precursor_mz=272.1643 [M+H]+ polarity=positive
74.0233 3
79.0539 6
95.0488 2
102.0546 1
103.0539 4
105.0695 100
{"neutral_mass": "271.1572", "candidate_formulas": "C17H21NO2 (-0.8 ppm), C10H21N7S (-3.3 ppm), C12H24F3NS (-4.2 ppm); 10 CHNOPSFCl formulas within 5 ppm", "formula": "C17H21NO2", "smiles": "CCOC(=O)C1C2C=CC(C2)N1C(C)c1ccccc1", "instrument": "Orbitrap ID-X", "collision_energy": "NCE 60"}
